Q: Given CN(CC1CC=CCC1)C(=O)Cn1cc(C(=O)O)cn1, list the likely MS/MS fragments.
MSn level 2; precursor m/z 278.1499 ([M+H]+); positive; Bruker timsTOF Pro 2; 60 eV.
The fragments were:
# ProductMz	Relative	ion
125.036	999	C5H5N2O2+
79.056	311	C6H7+
91.055	108	C7H7+
80.014	94	C4H2NO+
68.059	80
116.062	74
95.026	74
77.039	70	C6H5+
95.087	25	C7H11+
CCS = 167.7
